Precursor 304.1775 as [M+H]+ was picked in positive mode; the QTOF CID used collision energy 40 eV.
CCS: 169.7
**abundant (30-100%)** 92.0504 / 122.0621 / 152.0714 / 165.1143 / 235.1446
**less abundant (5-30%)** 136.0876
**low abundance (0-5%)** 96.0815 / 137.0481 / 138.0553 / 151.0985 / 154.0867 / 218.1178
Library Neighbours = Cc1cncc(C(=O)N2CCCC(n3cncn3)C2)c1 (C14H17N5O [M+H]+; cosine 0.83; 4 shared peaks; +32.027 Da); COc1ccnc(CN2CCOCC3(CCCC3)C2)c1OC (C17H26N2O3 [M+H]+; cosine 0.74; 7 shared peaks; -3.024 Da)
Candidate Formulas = C12H22FN5O3 (-1.5 ppm), C15H21N5O2 (+2.3 ppm), C12H25ClF3N3 (+4.3 ppm); 14 CHNOPSFCl formulas within 10 ppm
Formula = C15H21N5O2
Fragments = 235.1446 C13H19N2O2+, 152.0714 C8H10NO2+, 92.0504 C6H6N+
Smiles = COc1ccnc(CN2CCCCC2c2nc[nH]n2)c1OC
